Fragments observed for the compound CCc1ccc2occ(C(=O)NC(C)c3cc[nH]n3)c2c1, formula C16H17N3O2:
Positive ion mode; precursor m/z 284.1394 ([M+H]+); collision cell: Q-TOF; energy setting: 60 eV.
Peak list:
68.050 14
69.046 12 C3H5N2+
78.034 3 C5H4N+
89.039 4 C7H5+
91.055 67 C7H7+
95.061 100 C5H7N2+
102.047 55 C8H6+
104.026 2 C5H2N3+
104.062 2 C8H8+
115.055 79 C9H7+
117.070 17 C9H9+
119.087 3 C9H11+
127.055 2 C10H7+
129.034 7 C9H5O+
130.042 74
158.037 10
173.060 51 C11H9O2+
CCS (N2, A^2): 168.4
